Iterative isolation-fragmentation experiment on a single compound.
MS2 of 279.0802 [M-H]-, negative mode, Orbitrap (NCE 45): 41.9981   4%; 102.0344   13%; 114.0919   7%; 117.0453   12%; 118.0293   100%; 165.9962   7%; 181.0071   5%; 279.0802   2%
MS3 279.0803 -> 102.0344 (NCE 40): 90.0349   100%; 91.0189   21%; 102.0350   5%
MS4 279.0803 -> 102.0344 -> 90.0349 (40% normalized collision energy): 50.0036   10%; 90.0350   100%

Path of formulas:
C13H15N2O3S- -(C6H11NO3S)-> C7H4N- -(C)-> C6H4N-
Which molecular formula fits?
C13H16N2O3S
Proposed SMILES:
N#Cc1cccc(S(=O)(=O)NC(=O)CCC(C)C)c1
